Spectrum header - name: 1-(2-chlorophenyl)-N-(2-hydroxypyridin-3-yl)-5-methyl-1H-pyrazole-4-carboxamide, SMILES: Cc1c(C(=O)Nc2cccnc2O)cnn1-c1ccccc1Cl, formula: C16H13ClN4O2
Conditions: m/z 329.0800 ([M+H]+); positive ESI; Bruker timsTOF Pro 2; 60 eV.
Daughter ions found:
111.000 (0.63) = C6H4Cl+
128.050 (0.59)
150.011 (0.38)
152.027 (0.59)
155.061 (1.00) = C10H7N2+
156.068 (0.73) = C10H8N2+
184.064 (0.38)
219.033 (0.47) = C11H8ClN2O+
